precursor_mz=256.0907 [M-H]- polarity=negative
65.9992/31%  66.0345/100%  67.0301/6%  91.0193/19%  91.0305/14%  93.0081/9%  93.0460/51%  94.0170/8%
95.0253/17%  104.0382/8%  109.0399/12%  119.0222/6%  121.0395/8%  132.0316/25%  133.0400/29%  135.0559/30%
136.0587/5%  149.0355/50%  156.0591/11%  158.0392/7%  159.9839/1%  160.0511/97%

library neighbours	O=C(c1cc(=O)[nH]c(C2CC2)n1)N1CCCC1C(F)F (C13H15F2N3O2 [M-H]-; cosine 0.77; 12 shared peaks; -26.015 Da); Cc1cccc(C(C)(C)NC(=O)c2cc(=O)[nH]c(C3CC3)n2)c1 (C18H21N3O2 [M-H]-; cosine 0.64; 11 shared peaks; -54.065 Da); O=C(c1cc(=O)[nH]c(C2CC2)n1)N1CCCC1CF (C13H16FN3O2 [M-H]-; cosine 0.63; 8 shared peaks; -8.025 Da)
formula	C11H13F2N3O2
precursor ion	C11H12F2N3O2-
fragments	160.0511 C8H6N3O-; 149.0355 C7H5N2O2-; 135.0559 C7H7N2O-; 133.0400 C7H5N2O-; 132.0316 C7H4N2O-; 95.0253 C4H3N2O-; 93.0460 C5H5N2-; 91.0305 C5H3N2-
groups	amide, pyrimidine
smiles	CC(NC(=O)c1cc(=O)[nH]c(C2CC2)n1)C(F)F
instrument	Bruker timsTOF Pro 2
collision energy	60 eV
ccs	159.9
